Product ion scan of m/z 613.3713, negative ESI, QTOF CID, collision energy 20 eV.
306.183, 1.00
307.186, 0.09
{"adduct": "[2M-H]-", "formula": "C16H25N3O3"}
